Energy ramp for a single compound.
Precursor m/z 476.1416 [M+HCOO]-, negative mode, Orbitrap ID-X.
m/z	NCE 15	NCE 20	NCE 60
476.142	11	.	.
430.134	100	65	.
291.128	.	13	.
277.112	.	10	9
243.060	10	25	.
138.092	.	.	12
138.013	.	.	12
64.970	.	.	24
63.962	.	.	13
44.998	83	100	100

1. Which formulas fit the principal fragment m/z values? 291.128 C14H19N4OS-; 277.112 C13H17N4OS-; 138.013 C5H4N3S-
2. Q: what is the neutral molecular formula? C20H25N5O2S2
3. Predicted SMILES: C1CCC(C(=O)NC2CC2)CN1c1ccc(SCC(=O)NCc2cccs2)nn1
4. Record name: N-CYCLOPROPYL-1-{6-[({[(THIOPHEN-2-YL)METHYL]CARBAMOYL}METHYL)SULFANYL]PYRIDAZIN-3-YL}PIPERIDINE-3-CARBOXAMIDE
